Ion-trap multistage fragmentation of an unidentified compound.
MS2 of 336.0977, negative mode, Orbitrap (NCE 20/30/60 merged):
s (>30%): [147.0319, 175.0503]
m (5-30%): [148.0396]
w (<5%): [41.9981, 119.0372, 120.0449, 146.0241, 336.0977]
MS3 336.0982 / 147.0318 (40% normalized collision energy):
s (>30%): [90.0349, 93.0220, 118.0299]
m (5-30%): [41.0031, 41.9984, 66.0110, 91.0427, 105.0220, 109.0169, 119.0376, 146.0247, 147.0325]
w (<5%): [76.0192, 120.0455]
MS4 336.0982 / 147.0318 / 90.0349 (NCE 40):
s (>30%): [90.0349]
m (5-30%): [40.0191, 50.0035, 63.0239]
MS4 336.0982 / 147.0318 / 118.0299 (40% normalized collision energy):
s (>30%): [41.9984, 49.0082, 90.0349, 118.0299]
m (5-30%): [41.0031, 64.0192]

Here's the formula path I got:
C18H14N3O4-, minus C10H9N2O2 gives C8H5NO2-, minus C2HO2 gives C6H4N-
C18H14N3O4-, minus C10H9N2O2 gives C8H5NO2-, minus CHO gives C7H4NO-
Q: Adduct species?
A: [M-H]-
Q: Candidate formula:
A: C18H15N3O4
Q: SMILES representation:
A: CC(=O)c1cccc(NC(=O)Cn2nc(-c3ccco3)ccc2=O)c1
